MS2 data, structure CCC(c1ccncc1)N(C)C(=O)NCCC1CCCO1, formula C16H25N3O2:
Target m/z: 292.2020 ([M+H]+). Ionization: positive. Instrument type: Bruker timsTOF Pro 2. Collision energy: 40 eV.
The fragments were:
[72.081, 35] (C4H10N+)
[80.049, 248] (C5H6N+)
[81.070, 42] (C6H9+)
[92.050, 867] (C6H6N+)
[97.065, 32] (C6H9O+)
[106.065, 103] (C7H8N+)
[107.060, 205] (C6H7N2+)
[108.081, 219] (C7H10N+)
[116.106, 23] (C6H14NO+)
[118.065, 53] (C8H8N+)
[120.081, 999] (C8H10N+)
[121.079, 280]
[122.085, 202] (C7H10N2+)
[135.091, 48] (C8H11N2+)
[149.108, 741] (C9H13N2+)
[151.121, 24]
